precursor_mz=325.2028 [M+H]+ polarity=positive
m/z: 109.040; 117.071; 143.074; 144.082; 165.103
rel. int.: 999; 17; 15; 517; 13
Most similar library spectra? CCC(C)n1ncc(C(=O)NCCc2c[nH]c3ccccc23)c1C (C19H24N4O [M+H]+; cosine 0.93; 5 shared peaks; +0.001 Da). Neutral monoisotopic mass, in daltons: 324.1950. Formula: C19H24N4O. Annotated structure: Cc1c(C(=O)NCCc2c[nH]c3ccccc23)cnn1C(C)(C)C. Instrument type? Bruker timsTOF Pro 2. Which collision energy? 40 eV. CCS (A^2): 179.0.
